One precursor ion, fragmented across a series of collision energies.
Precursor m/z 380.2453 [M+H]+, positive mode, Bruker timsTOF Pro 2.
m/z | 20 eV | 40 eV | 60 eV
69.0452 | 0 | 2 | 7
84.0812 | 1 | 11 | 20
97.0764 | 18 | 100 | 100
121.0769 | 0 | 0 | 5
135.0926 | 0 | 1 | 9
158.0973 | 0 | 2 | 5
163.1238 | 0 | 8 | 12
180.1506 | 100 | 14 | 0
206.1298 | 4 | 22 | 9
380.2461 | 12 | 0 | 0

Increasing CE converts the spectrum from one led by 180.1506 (C10H18N3+) to one led by 97.0764 (C5H9N2+).
{"formula": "C22H29N5O", "smiles": "CCn1ccnc1C1CCCCN1C(=O)NCCc1c[nH]c2cccc(C)c12"}
